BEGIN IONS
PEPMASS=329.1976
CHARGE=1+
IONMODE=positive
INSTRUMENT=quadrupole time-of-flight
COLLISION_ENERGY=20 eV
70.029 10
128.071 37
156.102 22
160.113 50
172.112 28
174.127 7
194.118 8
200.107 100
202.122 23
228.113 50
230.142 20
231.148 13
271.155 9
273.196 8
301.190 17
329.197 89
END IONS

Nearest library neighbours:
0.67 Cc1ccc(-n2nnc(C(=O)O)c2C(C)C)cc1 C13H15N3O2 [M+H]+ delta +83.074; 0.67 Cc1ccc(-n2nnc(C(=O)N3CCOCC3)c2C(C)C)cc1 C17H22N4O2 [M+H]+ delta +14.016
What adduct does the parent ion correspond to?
[M+H]+
Monoisotopic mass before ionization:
328.1899
Which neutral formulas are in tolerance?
C9H26FN8O2P (+0.9 ppm), C18H24N4O2 (+1.2 ppm), C12H26F2N4O4 (-5.8 ppm), C13H30FN2O4P (-7.3 ppm), C15H28N4O2S (-9.1 ppm); 31 CHNOPSFCl formulas within 10 ppm
What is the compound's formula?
C18H24N4O2
Key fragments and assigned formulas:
271.155 C15H19N4O+, 228.113 C13H14N3O+, 128.071 C6H10NO2+, 70.029 C3H4NO+
Hydrogen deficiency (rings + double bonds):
9
Structure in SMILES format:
Cc1ccc(-n2nnc(C(=O)N3CCOC(C)C3)c2C(C)C)cc1
Name:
2-methyl-4-[1-(4-methylphenyl)-5-(propan-2-yl)-1H-1,2,3-triazole-4-carbonyl]morpholine
